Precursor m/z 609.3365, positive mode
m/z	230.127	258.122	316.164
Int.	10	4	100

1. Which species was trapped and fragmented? [2M+Na]+
2. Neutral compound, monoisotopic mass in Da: 293.1739
3. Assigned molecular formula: C15H23N3O3
4. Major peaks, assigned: 316.164 C15H23N3NaO3+, 258.122 C12H17N3NaO2+, 230.127 C11H17N3NaO+
5. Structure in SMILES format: CCc1nnc(C23CCCC2CN(C(=O)C(C)(C)O)C3)o1
6. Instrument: Bruker timsTOF Pro 2
7. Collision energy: 40 eV
8. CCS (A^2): 238.4
